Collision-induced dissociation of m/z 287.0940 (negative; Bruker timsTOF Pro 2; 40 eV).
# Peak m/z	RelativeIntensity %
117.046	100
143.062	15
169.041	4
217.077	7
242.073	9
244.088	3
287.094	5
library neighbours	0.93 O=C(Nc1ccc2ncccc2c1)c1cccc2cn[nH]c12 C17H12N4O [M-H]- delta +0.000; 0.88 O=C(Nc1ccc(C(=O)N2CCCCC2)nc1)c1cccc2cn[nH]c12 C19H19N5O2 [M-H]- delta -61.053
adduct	[M-H]-
neutral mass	288.1011
candidate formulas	C17H12N4O (+0.6 ppm), C9H16N6O3S (+2.8 ppm), C15H17N2O2P (-5.2 ppm), C9H19ClF2N4S (+8.9 ppm); 38 CHNOPSFCl formulas within 10 ppm
formula	C17H12N4O
precursor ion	C17H11N4O-
groups	amide, benzene ring, pyridine, pyrazole
smiles	c12ccccc1ncc(NC(=O)c1cccc3cn[nH]c13)c2
